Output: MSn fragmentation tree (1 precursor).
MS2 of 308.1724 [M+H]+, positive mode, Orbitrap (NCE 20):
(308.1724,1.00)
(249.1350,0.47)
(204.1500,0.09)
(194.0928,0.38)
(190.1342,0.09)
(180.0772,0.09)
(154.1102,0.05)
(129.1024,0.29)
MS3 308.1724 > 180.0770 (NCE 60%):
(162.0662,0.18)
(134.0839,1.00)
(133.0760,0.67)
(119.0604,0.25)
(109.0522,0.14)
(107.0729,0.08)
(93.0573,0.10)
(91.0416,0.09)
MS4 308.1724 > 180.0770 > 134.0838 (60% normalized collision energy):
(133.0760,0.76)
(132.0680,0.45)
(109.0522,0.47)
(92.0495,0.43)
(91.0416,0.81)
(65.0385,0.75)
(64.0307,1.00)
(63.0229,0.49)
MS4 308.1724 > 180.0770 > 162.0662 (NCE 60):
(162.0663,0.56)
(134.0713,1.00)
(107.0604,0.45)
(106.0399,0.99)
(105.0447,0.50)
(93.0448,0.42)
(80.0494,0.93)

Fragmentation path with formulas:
C14H22N5O3+ -(C6H12N2O)-> C8H10N3O2+ -(NO2)-> C8H10N2+
C14H22N5O3+ -(C6H12N2O)-> C8H10N3O2+ -(H2O)-> C8H8N3O+
formula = C14H21N5O3
smiles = CNC(=O)CN1CCCN(c2nccc(C)c2[N+](=O)[O-])CC1
